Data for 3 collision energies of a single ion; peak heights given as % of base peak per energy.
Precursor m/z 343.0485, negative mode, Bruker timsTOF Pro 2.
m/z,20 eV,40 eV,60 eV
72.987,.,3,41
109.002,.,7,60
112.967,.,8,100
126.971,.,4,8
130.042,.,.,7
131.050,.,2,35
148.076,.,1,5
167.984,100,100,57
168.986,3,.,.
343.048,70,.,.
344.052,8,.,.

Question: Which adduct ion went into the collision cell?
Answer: [M-H]-
Question: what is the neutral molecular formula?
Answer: C13H11F3N4O2S
Question: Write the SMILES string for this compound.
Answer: O=C(Nc1nnc(C(F)(F)F)s1)NC1CCc2c(O)cccc21
